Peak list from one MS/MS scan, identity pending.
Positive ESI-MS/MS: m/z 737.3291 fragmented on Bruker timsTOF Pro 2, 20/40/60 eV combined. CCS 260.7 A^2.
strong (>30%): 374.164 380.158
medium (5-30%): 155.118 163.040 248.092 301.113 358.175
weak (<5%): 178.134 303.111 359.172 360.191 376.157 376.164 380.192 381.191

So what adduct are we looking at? [2M+Na]+
State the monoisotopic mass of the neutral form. 357.1689
m/z 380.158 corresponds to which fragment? C19H23N3NaO4+
Best-fit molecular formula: C19H23N3O4
Ring/double-bond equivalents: 10
Predicted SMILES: c12c(cccc1C(=O)NC1CCOC1c1c(C)nn(C)c1C)OCCO2
